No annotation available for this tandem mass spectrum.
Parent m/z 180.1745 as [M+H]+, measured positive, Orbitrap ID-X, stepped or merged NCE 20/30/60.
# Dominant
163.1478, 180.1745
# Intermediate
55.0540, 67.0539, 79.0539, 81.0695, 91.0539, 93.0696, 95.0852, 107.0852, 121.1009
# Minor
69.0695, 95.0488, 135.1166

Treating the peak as [M+H]+ leaves a neutral of 180.1745 - 1.0073 = 179.1672 Da.
C12H21N (-1.0 ppm, RDBE 3) is the single formula within the 5 ppm limit.
Proposed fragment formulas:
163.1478 C12H19+, loss of ammonia (H3N)
121.1009 C9H13+, loss of C3H9N
107.0852 C8H11+, loss of C4H11N
95.0852 C7H11+, loss of C5H11N
93.0696 C7H9+, loss of C5H13N
81.0695 C6H9+, loss of C6H13N
79.0539 C6H7+, loss of C6H15N
67.0539 C5H7+, loss of C7H15N
55.0540 C4H7+, loss of C8H15N
Classification: Amines
The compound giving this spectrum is rimantadine, C12H21N, SMILES CC(N)C12CC3CC(CC(C3)C1)C2.
Be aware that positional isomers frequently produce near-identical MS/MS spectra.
